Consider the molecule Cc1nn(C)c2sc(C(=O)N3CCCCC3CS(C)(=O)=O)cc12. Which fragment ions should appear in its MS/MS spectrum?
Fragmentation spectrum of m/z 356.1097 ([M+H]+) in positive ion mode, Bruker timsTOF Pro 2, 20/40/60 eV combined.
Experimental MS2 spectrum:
strong (>30%): 179.028 356.110
medium (5-30%): 110.006 149.084 166.056
weak (<5%): 81.070 120.081 124.076 141.049 151.033 153.049 165.049 244.144 276.118
CCS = 182.1
